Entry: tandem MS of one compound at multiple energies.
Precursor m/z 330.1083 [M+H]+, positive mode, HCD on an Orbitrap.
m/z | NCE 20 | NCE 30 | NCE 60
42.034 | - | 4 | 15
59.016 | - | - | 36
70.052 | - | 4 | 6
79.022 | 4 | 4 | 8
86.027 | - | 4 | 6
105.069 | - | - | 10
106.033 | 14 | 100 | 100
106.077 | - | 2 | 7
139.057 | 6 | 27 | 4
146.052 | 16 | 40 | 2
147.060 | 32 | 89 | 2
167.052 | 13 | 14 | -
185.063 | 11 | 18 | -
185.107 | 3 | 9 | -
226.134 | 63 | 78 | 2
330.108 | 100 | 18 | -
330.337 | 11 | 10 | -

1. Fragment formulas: 185.063 C9H13O2S+, 167.052 C9H11OS+, 146.052 C5H6F2N3+, 139.057 C8H11S+, 105.069 C8H9+
2. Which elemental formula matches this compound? C14H17F2N3O2S
3. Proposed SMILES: Cc1cc(C)c(S(=O)(=O)Nc2c(C(F)F)n[nH]c2C)c(C)c1
